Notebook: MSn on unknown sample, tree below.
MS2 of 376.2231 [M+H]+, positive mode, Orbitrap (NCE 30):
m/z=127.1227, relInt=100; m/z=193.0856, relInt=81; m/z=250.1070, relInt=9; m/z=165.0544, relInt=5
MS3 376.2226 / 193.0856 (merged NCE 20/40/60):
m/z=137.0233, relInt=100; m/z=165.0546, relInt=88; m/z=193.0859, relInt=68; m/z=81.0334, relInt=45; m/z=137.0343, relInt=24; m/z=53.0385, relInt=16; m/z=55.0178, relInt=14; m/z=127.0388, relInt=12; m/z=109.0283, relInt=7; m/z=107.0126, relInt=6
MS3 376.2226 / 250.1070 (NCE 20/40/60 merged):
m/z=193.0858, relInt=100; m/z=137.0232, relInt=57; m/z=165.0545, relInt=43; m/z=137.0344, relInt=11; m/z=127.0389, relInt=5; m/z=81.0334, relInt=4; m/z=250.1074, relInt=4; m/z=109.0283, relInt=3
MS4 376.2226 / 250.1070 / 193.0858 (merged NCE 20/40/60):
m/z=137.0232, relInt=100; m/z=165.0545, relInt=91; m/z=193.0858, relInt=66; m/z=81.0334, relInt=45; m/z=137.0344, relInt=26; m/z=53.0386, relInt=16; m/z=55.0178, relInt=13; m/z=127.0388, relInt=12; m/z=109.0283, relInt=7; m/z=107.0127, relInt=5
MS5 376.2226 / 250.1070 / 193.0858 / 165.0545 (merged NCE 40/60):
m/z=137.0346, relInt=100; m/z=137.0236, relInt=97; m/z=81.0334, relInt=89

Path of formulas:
C20H30N3O4+, minus C9H17N3O gives C11H13O3+
C20H30N3O4+, minus C7H14N2 gives C13H16NO4+, minus C2H3NO gives C11H13O3+, minus C2H4 gives C9H9O3+
Formula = C20H29N3O4
Smiles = CCOc1ccc(C(=O)NCC(=O)N2CCN3CCCC3C2)cc1OCC
Name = 3,4-diethoxy-N-(2-{octahydropyrrolo[1,2-a]pyrazin-2-yl}-2-oxoethyl)benzamide
